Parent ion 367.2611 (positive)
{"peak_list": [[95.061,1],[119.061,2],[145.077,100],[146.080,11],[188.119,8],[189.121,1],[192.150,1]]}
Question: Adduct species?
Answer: [M+H]+
Question: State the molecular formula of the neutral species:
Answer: C21H30N6
Question: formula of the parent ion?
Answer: C21H31N6+
Question: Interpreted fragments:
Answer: 188.119 C11H14N3+; 145.077 C9H9N2+
Question: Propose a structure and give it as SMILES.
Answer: Cc1ccc2nc(CN(C)CC3CCCN(C)C3c3cnn(C)c3)cn2c1
Question: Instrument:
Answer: Bruker timsTOF Pro 2
Question: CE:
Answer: 40 eV
Question: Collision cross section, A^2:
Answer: 189.5
